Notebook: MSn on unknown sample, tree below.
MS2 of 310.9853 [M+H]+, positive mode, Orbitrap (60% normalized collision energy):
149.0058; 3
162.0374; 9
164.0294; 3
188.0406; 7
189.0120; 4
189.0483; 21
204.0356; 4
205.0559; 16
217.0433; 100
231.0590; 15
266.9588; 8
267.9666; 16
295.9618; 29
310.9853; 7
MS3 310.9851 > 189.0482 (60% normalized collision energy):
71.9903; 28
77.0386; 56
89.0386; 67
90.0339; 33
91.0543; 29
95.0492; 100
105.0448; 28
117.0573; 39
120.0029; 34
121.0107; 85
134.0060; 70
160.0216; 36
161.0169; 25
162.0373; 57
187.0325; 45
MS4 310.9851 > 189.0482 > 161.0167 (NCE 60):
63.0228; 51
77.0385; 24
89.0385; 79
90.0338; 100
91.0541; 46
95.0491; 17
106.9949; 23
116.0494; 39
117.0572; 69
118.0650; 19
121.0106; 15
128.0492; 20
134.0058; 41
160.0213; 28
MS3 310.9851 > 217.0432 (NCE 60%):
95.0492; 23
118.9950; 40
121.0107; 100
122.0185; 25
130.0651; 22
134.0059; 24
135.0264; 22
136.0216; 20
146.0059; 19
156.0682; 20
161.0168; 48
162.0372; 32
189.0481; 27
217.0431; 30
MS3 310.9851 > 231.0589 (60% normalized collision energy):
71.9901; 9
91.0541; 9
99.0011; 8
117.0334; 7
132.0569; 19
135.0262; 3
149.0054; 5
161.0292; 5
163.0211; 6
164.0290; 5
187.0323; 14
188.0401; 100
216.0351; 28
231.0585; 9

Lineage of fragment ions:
C12H12BrN2OS+ -(C2H3BrO)-> C10H9N2S+ -(C2H4)-> C8H5N2S+
C12H12BrN2OS+ -(CH3Br)-> C11H9N2OS+
C12H12BrN2OS+ -(BrH)-> C12H11N2OS+
Formula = C12H11BrN2OS
Smiles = COc1ccc(C2=CSC3=NCCN23)cc1Br
